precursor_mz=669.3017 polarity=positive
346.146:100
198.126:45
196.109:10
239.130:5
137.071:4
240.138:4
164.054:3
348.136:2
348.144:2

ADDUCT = [2M+Na]+
FORMULA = C17H25NO3S
SMILES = c1ccccc1CC1CCCCN1C(=O)CS(=O)(=O)C(C)C
INSTRUMENT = Bruker timsTOF Pro 2
COLLISION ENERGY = 60 eV
CCS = 249.6
